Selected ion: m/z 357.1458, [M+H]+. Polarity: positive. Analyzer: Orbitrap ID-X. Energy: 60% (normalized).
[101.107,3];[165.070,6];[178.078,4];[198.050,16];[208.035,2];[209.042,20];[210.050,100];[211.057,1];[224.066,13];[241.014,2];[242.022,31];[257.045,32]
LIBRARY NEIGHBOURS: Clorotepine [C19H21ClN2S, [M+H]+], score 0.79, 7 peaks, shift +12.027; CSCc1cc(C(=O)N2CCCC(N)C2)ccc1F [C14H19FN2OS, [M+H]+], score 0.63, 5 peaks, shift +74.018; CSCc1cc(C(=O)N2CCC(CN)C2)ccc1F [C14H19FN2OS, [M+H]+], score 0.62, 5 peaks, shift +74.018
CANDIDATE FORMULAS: C12H17F5N6O (+0.3 ppm), C22H19F3O (-0.8 ppm), C14H23F3N2O3S (+1.1 ppm), C20H24N2S2 (+1.2 ppm); 39 CHNOPSFCl formulas within 5 ppm
FORMULA: C20H24N2S2
FRAGMENTS: 257.045 C15H13S2+, 242.022 C14H10S2+, 210.050 C14H10S+, 209.042 C14H9S+, 198.050 C13H10S+
GROUPS: tertiary amine, thioether, benzene ring, piperazine
SMILES: CSc1ccc2c(c1)C(N1CCN(C)CC1)Cc1ccccc1S2
